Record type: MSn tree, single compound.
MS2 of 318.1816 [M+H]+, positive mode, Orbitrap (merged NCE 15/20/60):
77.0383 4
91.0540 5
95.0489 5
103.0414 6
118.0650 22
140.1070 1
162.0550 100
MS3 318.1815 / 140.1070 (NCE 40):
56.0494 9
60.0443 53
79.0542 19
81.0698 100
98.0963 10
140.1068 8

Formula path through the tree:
C17H24N3O3+, minus C9H10N2O2 gives C8H14NO+
Formula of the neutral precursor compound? C17H23N3O3
Q: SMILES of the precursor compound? CC(=O)NC1CCC(NCc2ccc3c(c2)oc(=O)n3C)CC1
